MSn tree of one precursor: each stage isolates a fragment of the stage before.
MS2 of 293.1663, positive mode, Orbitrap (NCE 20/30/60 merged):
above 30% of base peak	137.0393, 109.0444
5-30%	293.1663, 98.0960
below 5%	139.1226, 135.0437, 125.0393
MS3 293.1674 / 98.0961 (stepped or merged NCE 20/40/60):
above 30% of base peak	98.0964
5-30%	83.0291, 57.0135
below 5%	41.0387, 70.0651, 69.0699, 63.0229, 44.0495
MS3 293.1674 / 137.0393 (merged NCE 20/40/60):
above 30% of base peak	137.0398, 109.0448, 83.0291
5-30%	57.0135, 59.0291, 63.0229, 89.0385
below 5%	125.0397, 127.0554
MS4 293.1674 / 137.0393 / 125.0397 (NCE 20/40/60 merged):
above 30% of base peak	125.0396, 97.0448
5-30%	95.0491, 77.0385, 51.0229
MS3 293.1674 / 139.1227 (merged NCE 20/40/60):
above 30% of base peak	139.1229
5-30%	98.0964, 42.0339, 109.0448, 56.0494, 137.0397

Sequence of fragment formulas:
C16H22FN2O2+, minus C10H10FNO2 gives C6H12N+
C16H22FN2O2+, minus C8H16N2O gives C8H6FO+, minus C gives C7H6FO+
C16H22FN2O2+, minus C8H7FO2 gives C8H15N2+
Question: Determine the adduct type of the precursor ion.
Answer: [M+H]+
Question: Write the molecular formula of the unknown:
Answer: C16H21FN2O2
Question: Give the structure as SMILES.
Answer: CC(=O)NCC1CCN(C(=O)c2ccc(F)cc2C)CC1
